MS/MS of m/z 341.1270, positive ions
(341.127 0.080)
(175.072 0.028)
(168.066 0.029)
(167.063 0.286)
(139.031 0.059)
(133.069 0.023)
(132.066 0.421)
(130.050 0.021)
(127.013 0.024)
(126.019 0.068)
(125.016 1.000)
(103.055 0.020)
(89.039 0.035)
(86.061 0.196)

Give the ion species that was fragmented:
[M+H]+
Formula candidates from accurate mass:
C16H21ClN2O4 (+2.2 ppm), C10H22ClN6O3P (+5.2 ppm), C15H24ClF2O2P (+7.9 ppm); 72 CHNOPSFCl formulas within 10 ppm
Proposed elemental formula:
C16H21ClN2O4
Determine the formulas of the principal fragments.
167.063 C10H12Cl+; 132.066 C5H10NO3+; 125.016 C7H6Cl+; 89.039 C7H5+; 86.061 C4H8NO+
Unsaturation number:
7
Functional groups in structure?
carboxylic acid, urea, benzene ring, morpholine, aryl chloride
Which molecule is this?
4-{[1-(4-chlorophenyl)-2-methylpropyl]carbamoyl}morpholine-2-carboxylic acid
Deduced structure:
c1cc(C(NC(=O)N2CCOC(C(=O)O)C2)C(C)C)ccc1Cl
Instrument:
Bruker timsTOF Pro 2
CE:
20/40/60 eV combined
Collision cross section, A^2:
177.9
